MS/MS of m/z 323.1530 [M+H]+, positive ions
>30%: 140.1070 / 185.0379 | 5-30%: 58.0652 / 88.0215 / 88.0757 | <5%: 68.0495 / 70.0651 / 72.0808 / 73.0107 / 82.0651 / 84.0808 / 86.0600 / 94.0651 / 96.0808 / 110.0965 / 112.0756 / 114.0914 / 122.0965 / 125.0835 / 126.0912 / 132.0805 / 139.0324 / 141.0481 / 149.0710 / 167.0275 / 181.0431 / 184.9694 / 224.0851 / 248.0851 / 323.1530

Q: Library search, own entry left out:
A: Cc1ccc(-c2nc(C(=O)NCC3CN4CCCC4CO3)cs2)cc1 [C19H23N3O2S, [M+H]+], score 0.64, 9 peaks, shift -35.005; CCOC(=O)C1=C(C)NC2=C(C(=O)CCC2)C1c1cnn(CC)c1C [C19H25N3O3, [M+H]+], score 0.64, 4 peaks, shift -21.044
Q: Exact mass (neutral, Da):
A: 322.1463
Q: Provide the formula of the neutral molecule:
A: C15H22N4O2S
Q: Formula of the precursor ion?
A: C15H23N4O2S+
Q: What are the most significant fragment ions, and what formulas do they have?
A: 248.0851 C12H14N3OS+; 140.1070 C8H14NO+; 114.0914 C6H12NO+; 88.0757 C4H10NO+; 58.0652 C3H8N+
Q: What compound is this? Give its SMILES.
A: CN1CCOC2CCN(C(=O)c3csc(NC4CC4)n3)CC21
Q: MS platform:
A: Orbitrap ID-X
Q: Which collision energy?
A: NCE 45%
